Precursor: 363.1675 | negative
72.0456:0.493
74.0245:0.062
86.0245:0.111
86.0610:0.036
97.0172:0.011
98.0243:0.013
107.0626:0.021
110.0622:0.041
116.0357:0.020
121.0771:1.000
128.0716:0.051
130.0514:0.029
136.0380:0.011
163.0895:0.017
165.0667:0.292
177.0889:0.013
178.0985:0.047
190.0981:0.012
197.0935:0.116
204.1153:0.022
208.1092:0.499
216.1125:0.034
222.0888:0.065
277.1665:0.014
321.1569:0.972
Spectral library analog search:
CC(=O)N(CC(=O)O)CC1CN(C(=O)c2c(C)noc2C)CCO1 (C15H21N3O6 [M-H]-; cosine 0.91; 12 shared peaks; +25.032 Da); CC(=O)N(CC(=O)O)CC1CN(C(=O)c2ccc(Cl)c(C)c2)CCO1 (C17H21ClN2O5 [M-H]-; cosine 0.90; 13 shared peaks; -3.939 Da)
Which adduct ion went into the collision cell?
[M-H]-
Anyone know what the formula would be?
C17H24N4O5
Fragmentation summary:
321.1569 C15H21N4O4-; 208.1092 C10H14N3O2-; 197.0935 C9H13N2O3-; 165.0667 C8H9N2O2-; 121.0771 C7H9N2-; 86.0245 C3H4NO2-; 74.0245 C2H4NO2-; 72.0456 C3H6NO-
Key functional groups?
carboxylic acid; amide; morpholine; pyrazole
Give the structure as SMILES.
CC(=O)N(CC(=O)O)CC1CN(C(=O)c2cc(C3CC3)n(C)n2)CCO1
Which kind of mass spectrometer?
Bruker timsTOF Pro 2
Collision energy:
40 eV
CCS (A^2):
184.8
